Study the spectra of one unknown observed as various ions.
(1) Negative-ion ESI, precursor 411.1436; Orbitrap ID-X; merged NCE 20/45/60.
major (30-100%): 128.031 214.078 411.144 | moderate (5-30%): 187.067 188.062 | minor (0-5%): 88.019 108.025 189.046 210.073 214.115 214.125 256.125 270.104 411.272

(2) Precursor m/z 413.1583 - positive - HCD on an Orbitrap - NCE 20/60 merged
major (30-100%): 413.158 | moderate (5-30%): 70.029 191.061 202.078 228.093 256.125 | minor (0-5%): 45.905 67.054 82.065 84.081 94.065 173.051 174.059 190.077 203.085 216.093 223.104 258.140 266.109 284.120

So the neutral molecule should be 412.1509 from 411.1436 as [M-H]-; 412.1510 from 413.1583 as [M+H]+.
Chemical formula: C22H19F3N4O. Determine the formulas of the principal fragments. from the [M-H]- precursor, 214.078 C12H9FN3-; 188.062 C10H7FN3-; 187.067 C11H8FN2-. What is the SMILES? O=C(Nc1cc(F)cc(F)c1)C1CCCN(c2ccnc(-c3ccc(F)cc3)n2)C1.
